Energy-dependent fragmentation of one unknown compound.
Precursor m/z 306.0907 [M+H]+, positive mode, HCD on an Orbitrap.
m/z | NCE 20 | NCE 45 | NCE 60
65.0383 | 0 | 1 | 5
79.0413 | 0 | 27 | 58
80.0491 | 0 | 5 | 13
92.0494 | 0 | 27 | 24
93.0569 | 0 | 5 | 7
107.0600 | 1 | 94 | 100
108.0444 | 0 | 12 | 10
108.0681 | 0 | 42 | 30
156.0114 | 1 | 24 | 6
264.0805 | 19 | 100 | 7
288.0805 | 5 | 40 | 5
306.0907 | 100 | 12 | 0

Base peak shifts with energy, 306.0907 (C14H16N3O3S+) first, then 107.0600 (C6H7N2+) at the top of the ramp.
FORMULA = C14H15N3O3S
SMILES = CC(=O)Nc1ccc(S(=O)(=O)NCc2cccnc2)cc1
